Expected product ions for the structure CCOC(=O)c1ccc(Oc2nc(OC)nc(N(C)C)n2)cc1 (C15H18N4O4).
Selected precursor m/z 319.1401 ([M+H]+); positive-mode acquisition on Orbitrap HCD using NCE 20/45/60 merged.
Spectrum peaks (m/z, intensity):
71.0602 (26)
85.0759 (12)
96.0555 (17)
163.0263 (8)
178.0499 (5)
191.0814 (21)
291.1092 (45)
319.1402 (100)
